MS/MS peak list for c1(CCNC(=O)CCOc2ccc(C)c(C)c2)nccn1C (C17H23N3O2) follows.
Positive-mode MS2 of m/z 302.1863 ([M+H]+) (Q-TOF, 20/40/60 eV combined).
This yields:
m/z 79.0546[0.033]; 81.0451[0.036]; 96.0686[0.060]; 97.0764[0.163]; 105.0703[0.103]; 109.0765[1.000]; 126.1031[0.222]; 135.0809[0.050]; 162.1030[0.037]; 180.1137[0.095]; 284.1764[0.028]; 302.1868[0.836]
CCS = 172.7
